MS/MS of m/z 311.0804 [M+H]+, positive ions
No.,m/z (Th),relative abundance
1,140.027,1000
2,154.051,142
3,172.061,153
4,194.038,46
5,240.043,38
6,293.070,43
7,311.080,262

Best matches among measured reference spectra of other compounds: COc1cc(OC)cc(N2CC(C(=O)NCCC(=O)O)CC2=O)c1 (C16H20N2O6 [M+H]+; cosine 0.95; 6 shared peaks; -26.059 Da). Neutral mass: 310.0720. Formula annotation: C14H15ClN2O4. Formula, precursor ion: C14H16ClN2O4+. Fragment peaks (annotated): 293.070 C14H14ClN2O3+, 194.038 C10H9ClNO+, 172.061 C7H10NO4+, 154.051 C7H8NO3+, 140.027 C7H7ClN+. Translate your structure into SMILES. O=C(NCCC(=O)O)C1CC(=O)N(c2ccc(Cl)cc2)C1. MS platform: Bruker timsTOF Pro 2. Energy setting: 20 eV. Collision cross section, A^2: 172.7.
